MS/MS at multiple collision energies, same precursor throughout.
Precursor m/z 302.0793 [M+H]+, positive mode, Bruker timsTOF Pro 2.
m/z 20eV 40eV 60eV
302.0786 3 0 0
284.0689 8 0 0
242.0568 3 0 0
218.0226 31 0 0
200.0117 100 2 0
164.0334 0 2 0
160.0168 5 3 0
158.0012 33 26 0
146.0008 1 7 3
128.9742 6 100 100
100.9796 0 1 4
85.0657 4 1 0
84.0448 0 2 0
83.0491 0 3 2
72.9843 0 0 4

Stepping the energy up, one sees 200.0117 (C8H7ClNO3+) lose its lead to 128.9742 (C5H2ClO2+).
Determine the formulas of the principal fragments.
218.0226 C8H9ClNO4+; 200.0117 C8H7ClNO3+; 158.0012 C6H5ClNO2+; 128.9742 C5H2ClO2+
Neutral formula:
C13H16ClNO5
Identify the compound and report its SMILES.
O=C(O)CCN(C(=O)c1ccc(Cl)o1)C1CCOCC1
